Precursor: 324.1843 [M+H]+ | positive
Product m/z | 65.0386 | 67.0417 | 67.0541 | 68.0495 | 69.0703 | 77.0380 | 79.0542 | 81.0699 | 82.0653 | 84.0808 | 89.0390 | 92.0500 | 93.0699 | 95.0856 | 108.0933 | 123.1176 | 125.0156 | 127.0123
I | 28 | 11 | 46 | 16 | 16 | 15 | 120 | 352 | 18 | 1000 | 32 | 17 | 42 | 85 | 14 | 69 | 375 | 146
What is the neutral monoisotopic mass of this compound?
323.1764
Formula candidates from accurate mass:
C12H23F2N5O3 (+0.4 ppm), C14H27ClFN3O2 (-1.7 ppm), C17H26ClN3O (+1.8 ppm), C10H22F5N5O (+8.0 ppm); 23 CHNOPSFCl formulas within 10 ppm
Molecular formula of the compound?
C17H26ClN3O
Precursor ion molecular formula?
C17H27ClN3O+
Fragment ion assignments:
125.0156 C7H6Cl+; 84.0808 C5H10N+; 81.0699 C6H9+
Anyone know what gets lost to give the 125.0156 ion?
C10H21N3O
Which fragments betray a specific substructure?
125.0156 = chlorobenzyl, 84.0808 = tetrahydropyridinium (piperidine type)
Functional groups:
secondary amine, urea, benzene ring, piperidine, aryl chloride
Write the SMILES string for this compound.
CC1(C)CC(NC(=O)NCc2ccccc2Cl)CC(C)(C)N1
Instrument:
Bruker timsTOF Pro 2
Which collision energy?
60 eV
Collision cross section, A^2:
175.8
